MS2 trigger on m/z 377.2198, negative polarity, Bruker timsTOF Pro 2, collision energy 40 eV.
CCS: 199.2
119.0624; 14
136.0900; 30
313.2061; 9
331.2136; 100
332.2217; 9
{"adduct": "[M+HCOO]-", "candidate_formulas": "C18H28N4O2 (+1.1 ppm), C17H33ClN2O2 (-4.4 ppm), C11H25FN10O (+5.8 ppm), C16H27F3N4 (+8.5 ppm), C18H33FO2S (+9.2 ppm); 15 CHNOPSFCl formulas within 10 ppm", "formula": "C18H28N4O2", "precursor_ion": "C19H29N4O4-", "rdbe": "7", "smiles": "O=C(NC1CCC2(CCOCC2)CC1)NC1CCc2[nH]ncc2C1"}
